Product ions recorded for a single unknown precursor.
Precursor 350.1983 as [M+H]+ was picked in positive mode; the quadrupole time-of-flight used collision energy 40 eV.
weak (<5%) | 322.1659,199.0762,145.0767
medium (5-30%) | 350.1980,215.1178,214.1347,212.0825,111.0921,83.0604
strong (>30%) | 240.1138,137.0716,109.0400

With [M+H]+ as the ion type, we get M = 350.1983 - 1.0073 = 349.1910.
Considering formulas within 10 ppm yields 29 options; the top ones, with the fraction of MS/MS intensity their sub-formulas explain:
C20H23N5O +2.2 ppm, 98%
C12H27N7O3S +4.1 ppm, 94%
C13H28N5O4P +9.0 ppm, 90%
C20H23N5O explains the most fragment signal, so it is taken as the formula (+2.2 ppm, 12 rings plus double bonds).
Explaining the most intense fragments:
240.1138 C14H14N3O+, loss of C6H10N2
214.1347 C13H16N3+, loss of C7H8N2O
212.0825 C12H10N3O+, loss of C8H14N2
137.0716 C7H9N2O+, loss of C13H15N3
111.0921 C6H11N2+, loss of C14H13N3O
109.0400 C5H5N2O+, loss of C15H19N3
83.0604 C4H7N2+, loss of C16H17N3O
Explained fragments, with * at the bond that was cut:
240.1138 *C(=O)Nc1c(C)c(C2CC2)nn1-c1ccccc1
214.1347 *Nc1c(C)c(C2CC2)nn1-c1ccccc1
137.0716 *C(=O)c1cc(C)nn1CC
111.0921 *c1cc(C)nn1CC
These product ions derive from CCn1nc(C)cc1C(=O)Nc1c(C)c(C2CC2)nn1-c1ccccc1, molecular formula C20H23N5O.
